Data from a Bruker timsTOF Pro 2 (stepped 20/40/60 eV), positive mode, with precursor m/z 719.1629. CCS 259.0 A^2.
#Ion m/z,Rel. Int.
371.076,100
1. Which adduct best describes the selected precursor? [2M+Na]+
2. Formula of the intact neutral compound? C18H12N4O4
